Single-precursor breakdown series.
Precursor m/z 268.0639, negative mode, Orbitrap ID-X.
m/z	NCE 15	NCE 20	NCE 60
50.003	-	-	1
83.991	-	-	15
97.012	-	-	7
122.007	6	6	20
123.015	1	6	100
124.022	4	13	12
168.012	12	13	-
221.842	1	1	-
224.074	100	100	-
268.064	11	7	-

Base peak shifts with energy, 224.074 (C11H14NO2S-) first, then 123.015 (C6H5NS-) at the top of the ramp.
Adduct: [M-H]-
Formula: C12H15NO4S
Smiles: CC(C)(C)OC(=O)N1CCc2sc(C(=O)O)cc21
